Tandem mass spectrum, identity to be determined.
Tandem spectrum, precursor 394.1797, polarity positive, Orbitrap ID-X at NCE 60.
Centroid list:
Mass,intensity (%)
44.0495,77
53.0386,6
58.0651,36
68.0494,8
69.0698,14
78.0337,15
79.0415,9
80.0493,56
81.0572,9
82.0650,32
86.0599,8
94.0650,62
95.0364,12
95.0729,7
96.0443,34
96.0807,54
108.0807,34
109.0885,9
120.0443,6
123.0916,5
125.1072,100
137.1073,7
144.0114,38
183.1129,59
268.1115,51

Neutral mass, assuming [M+H]+: 394.1797 - 1.0073 = 393.1724 Da.
formula_candidates=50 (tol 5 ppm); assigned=C19H27N3O4S; error=+0.5 ppm; rdbe=8
Assigned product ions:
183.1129 C9H15N2O2+, loss of C10H13NO2S
125.1072 C7H13N2+, loss of C12H15NO4S
94.0650 C6H8N+, loss of C13H20N2O4S
80.0493 C5H6N+, loss of C14H22N2O4S
44.0495 C2H6N+, loss of C17H22N2O4S
Which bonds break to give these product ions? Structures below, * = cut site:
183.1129 *OCC(=O)N1CC2CN(*)CC2(C)C1
125.1072 *N1CC2CN(*)CC2(C)C1
80.0493 *c1cccnc1
Our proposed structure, CC12CN(C(=O)COC3CCCC3)CC1CN(S(=O)(=O)c1cccnc1)C2, matches the formula C19H27N3O4S.
